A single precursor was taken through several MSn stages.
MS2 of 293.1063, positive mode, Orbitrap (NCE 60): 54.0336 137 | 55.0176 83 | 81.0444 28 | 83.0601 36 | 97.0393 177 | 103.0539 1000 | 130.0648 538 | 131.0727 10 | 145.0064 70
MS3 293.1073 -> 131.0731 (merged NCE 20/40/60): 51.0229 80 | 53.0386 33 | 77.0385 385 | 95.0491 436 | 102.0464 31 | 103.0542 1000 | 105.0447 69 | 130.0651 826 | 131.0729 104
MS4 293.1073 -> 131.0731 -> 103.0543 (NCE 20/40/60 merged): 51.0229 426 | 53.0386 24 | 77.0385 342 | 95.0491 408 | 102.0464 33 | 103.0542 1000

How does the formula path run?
C13H17N4O2S+ -(C4H8N3O2S)-> C9H9N+ -(CH2N)-> C8H7+
Ionized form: [M+H]+. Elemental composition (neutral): C13H16N4O2S. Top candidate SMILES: Cn1nccc1S(=O)(=O)NC1Cc2ccccc2C1N.
